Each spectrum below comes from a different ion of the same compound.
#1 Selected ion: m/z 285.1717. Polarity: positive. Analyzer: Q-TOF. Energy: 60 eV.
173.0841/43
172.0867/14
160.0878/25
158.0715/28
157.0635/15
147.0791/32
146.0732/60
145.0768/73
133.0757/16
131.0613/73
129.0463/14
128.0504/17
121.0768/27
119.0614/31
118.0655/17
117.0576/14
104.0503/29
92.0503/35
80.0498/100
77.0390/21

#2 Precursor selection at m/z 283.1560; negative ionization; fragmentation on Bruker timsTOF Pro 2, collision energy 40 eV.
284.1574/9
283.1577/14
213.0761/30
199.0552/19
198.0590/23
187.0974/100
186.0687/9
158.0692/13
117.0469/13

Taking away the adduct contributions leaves 284.1644 from 285.1717 as [M+H]+; 284.1633 from 283.1560 as [M-H]-.
Question: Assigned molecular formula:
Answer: C16H20N4O
Question: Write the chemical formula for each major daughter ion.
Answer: from the [M+H]+ precursor, 173.0841 C9H9N4+, 145.0768 C9H9N2+, 131.0613 C8H7N2+, 92.0503 C6H6N+, 80.0498 C5H6N+
Question: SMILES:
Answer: Cn1cc(Nc2cccc(NC(=O)CC3CCC3)c2)cn1
Question: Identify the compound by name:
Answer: 2-cyclobutyl-N-{3-[(1-methyl-1H-pyrazol-4-yl)amino]phenyl}acetamide
